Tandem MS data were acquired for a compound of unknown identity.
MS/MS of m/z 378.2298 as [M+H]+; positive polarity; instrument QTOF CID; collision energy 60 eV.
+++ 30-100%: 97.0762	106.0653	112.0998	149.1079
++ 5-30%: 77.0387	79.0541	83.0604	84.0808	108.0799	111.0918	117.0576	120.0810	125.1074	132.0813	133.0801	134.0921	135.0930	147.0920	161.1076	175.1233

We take [M+H]+, so the intact neutral weighs 378.2298 - 1.0073 = 377.2225 Da.
Taking C22H27N5O from the 31 candidates at 10 ppm (+2.6 ppm error, RDBE 12).
Fragment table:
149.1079 C9H13N2+, loss of C13H15N3O
147.0920 C9H11N2+, loss of C13H17N3O
132.0813 C9H10N+, loss of C13H18N4O
120.0810 C8H10N+, loss of C14H18N4O
112.0998 C6H12N2+, loss of C16H16N3O
111.0918 C6H11N2+, loss of C16H17N3O
106.0653 C7H8N+, loss of C15H20N4O
97.0762 C5H9N2+, loss of C17H19N3O
79.0541 C6H7+, loss of C16H21N5O
Give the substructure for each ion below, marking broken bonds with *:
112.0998 *C(C)N1CCN(*)CC1
111.0918 *C(C)N1CCN(*)CC1
106.0653 *Cc1ncccc1C
97.0762 *CN1CCN(*)CC1
Solution: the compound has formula C22H27N5O and SMILES Cc1ccc(-c2noc(C(C)N3CCN(Cc4ncccc4C)CC3)n2)cc1.
